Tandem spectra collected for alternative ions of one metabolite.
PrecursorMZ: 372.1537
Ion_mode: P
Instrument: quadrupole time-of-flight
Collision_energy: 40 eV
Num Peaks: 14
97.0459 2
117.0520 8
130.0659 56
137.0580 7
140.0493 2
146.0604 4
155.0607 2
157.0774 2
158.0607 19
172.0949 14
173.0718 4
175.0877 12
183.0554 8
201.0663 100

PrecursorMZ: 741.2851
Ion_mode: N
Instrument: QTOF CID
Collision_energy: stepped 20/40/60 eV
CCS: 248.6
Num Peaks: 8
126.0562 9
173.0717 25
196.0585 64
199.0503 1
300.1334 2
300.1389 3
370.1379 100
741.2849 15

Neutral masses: 371.1464 from 372.1537 as [M+H]+; 371.1462 from 741.2851 as [2M-H]-.
Which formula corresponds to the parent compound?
C17H20F3N3O3
For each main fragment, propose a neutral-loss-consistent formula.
from the [M+H]+ precursor, 201.0663 C11H9N2O2+, 175.0877 C7H12FN2O2+, 172.0949 C6H13F3NO+, 158.0607 C7H9FNO2+, 130.0659 C6H9FNO+
Predicted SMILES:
CC(C)C(NC(=O)NCc1cc(=O)[nH]c2ccccc12)C(O)C(F)(F)F
